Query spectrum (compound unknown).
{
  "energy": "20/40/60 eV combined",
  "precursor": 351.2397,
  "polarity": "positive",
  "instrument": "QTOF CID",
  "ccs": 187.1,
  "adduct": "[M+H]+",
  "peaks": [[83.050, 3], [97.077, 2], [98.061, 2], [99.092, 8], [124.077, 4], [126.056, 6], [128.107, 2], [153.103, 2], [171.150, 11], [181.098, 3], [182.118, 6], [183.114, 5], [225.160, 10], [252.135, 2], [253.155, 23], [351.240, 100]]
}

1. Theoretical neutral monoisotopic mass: 350.2318
2. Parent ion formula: C18H31N4O3+
3. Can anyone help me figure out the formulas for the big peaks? 225.160 C12H21N2O2+; 171.150 C9H19N2O+; 99.092 C5H11N2+
4. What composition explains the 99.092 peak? C5H11N2+
5. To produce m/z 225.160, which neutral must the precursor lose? C6H10N2O
6. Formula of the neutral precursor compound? C18H30N4O3
7. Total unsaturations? 6
8. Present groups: amide, tertiary amine, piperazine
9. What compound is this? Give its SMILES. CC(C)(C)c1noc(CCC(=O)N2CCN(CC3CCOC3)CC2)n1
